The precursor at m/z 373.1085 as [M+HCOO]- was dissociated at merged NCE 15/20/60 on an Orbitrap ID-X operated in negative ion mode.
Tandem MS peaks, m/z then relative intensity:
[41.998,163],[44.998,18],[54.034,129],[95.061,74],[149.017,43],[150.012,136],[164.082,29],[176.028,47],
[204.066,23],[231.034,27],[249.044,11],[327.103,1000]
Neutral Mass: 328.1106
Precursor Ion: C16H17N6O3S-
Fragments: 327.103 C15H15N6OS-; 54.034 C3H4N-; 41.998 CNO-
Neutral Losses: CH2O2 (formic acid from the adduct) to 327.103
Diagnostic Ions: 41.998 = cyanate
Formula: C15H16N6OS
Rdbe: 11
Groups: amide, aniline nitrogen, thiophene, pyrazole, pyrimidine
Smiles: Cc1cc(C(=O)NC2CN(c3ncnc4ccsc34)C2)n(C)n1
